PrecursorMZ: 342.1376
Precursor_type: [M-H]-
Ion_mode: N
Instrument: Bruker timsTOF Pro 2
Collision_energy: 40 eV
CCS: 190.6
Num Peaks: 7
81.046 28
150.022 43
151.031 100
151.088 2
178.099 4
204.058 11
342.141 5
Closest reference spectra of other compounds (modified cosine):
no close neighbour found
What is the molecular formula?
C17H18FN5O2
SMILES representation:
Cn1cc(C(=O)NC2CCN(c3nc4c(F)cccc4o3)CC2)cn1
